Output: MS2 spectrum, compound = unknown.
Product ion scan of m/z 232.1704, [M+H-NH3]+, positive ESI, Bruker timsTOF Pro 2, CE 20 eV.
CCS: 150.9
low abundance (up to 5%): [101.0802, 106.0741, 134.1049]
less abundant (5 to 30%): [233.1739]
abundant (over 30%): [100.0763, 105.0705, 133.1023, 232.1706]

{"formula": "C15H24N2O", "smiles": "Cc1ccc(CC(C)N(C)C(=O)CCCN)cc1"}
